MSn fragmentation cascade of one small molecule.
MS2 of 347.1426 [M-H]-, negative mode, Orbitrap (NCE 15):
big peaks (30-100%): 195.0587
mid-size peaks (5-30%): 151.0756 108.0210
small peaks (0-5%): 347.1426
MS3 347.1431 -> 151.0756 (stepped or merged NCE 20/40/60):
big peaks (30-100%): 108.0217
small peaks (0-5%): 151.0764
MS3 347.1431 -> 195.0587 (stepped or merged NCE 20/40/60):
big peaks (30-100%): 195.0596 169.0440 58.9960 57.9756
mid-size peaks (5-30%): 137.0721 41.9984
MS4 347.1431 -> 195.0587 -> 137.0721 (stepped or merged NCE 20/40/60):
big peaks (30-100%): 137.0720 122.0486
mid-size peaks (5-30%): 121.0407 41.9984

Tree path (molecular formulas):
C18H23N2O3S- -(C9H12N2OS)-> C9H11O2-
C18H23N2O3S- -(C9H12O2)-> C9H11N2OS- -(C2H2S)-> C7H9N2O-
Give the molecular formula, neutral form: C18H24N2O3S. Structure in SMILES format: CCc1c(C)[nH]c(SCCOc2ccc(OC(C)C)cc2)nc1=O.
